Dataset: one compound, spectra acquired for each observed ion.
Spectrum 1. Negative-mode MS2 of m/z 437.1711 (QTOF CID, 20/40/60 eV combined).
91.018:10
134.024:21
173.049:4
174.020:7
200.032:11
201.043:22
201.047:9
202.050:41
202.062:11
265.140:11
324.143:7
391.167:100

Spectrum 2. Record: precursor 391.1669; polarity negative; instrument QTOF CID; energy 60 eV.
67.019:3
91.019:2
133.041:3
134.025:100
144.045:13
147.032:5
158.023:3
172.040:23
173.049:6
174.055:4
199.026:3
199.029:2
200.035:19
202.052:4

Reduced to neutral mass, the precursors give 392.1729 from 437.1711 as [M+HCOO]-; 392.1742 from 391.1669 as [M-H]-.
1. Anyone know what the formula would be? C23H24N2O4
2. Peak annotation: from the [M-H]- precursor, 200.035 C11H6NO3-, 173.049 C10H7NO2-, 172.040 C10H6NO2-, 144.045 C9H6NO-, 134.025 C7H4NO2-
3. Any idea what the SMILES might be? CCC(NC(=O)COc1cccc(NC(=O)c2ccco2)c1)c1ccc(C)cc1
